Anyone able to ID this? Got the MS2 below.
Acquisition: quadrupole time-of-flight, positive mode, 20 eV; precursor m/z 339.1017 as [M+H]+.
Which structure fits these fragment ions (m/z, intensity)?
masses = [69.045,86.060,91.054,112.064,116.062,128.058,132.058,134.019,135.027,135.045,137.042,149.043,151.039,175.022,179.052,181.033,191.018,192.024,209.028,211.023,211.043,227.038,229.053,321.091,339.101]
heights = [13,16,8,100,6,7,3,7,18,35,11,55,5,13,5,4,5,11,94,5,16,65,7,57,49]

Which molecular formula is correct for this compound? C15H18N2O5S
Propose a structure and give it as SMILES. Cc1noc(C)c1NS(=O)(=O)c1cc(C(=O)O)ccc1C(C)C
